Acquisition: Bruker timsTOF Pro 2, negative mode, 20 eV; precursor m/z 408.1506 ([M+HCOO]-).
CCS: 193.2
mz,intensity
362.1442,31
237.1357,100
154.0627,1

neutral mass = 363.1518
candidate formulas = C14H20F3N5O3 (+1.6 ppm), C20H21N5S (+1.7 ppm), C16H21N5O5 (-5.2 ppm), C12H17F4N9 (-5.3 ppm), C17H27F2NOS2 (+6.0 ppm); 71 CHNOPSFCl formulas within 10 ppm
formula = C14H20F3N5O3
fragments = 362.1442 C14H19F3N5O3-, 237.1357 C11H17N4O2-
neutral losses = CH2O2 (formic acid from the adduct) to 362.1442
smiles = CCOC(=O)c1c[nH]n(C2CCN(C(=O)NCC(F)(F)F)CC2)c1=N
